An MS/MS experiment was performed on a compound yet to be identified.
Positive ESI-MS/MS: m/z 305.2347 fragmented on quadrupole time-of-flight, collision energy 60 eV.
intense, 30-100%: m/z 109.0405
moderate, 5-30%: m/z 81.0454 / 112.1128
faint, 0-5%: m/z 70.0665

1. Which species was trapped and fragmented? [M+H]+
2. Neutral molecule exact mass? 304.2263
3. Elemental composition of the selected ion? C17H29N4O+
4. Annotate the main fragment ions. 112.1128 C7H14N+; 109.0405 C5H5N2O+; 81.0454 C4H5N2+
5. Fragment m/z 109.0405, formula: C5H5N2O+
6. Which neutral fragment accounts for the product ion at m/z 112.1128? C10H15N3O
7. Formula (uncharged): C17H28N4O
8. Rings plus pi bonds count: 6
9. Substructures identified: amide; tertiary amine; piperidine; imidazole
10. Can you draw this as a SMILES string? CC1CCN(CC2CCCN(C(=O)c3cncn3C)C2)CC1
